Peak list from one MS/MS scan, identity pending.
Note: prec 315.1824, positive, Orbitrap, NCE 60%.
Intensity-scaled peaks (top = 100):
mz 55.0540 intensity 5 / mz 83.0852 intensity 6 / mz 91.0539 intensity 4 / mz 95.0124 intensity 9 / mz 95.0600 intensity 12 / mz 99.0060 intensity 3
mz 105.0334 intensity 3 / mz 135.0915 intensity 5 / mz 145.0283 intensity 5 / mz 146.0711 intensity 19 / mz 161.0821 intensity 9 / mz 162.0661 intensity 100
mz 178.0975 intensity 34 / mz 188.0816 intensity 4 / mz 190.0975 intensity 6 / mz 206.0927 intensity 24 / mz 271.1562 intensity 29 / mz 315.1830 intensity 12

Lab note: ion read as [M+H]+, so M = 315.1824 - 1.0073 = 314.1751 Da.
Mass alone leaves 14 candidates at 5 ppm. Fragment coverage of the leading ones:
C10H22N10S +0.5 ppm, 30%
C14H23FN4O3 -0.9 ppm, 40%
C8H24FN8O2P +2.3 ppm, 39%
C17H22N4O2 +2.7 ppm, 100%
Highest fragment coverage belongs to C17H22N4O2, which deviates by +2.7 ppm and has RDBE 9.
Top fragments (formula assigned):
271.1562 C15H19N4O+, loss of C2H4O
161.0821 C8H9N4+, loss of C9H14O2
146.0711 C8H8N3+, loss of C9H15NO2
135.0915 C8H11N2+, loss of C9H12N2O2
95.0600 C5H7N2+, loss of C12H16N2O2
83.0852 C6H11+, loss of C11H12N4O2
55.0540 C4H7+, loss of C13H16N4O2
Bond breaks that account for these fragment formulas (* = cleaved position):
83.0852 *C1CCCCC1
The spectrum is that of 4-[4-(5-CYCLOHEXYL-1,2,4-OXADIAZOL-3-YL)PYRIDIN-2-YL]MORPHOLINE, C17H22N4O2, SMILES c1cc(-c2noc(C3CCCCC3)n2)cc(N2CCOCC2)n1.
Alternative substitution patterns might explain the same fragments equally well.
